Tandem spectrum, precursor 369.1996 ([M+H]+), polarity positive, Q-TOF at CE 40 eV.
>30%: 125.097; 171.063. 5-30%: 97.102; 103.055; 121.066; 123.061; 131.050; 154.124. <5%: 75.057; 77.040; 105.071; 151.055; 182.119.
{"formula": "C19H26F2N2O3", "smiles": "CC(NC(=O)CNC(=O)CC1CCCCC1)c1cccc(OC(F)F)c1"}
